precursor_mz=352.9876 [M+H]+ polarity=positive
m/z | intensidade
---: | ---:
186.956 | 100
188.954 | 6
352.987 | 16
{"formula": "C13H10BrFN4S", "fragments": "186.956 C7H5BrF+", "groups": "thioether, benzene ring, pyrazole, pyrimidine, aryl fluoride, aryl bromide", "smiles": "Cn1ncc2c(SCc3ccc(F)c(Br)c3)ncnc21", "instrument": "Bruker timsTOF Pro 2", "collision_energy": "20 eV", "ccs": "167.4"}
